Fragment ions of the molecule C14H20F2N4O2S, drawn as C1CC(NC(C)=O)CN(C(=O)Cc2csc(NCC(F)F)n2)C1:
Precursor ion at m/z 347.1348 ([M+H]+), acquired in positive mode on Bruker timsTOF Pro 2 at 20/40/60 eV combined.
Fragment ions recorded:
84.0815 24 C5H10N+
86.0064 3 C3H4NS+
98.9906 3
114.0016 6
126.0923 5 C7H12NO+
133.0582 10
143.1190 31 C7H15N2O+
169.0981 3 C8H13N2O2+
177.0305 46 C6H7F2N2S+
205.0253 86 C7H7F2N2OS+
305.1247 5 C12H19F2N4OS+
347.1352 100 C14H21F2N4O2S+
CCS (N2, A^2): 173.2
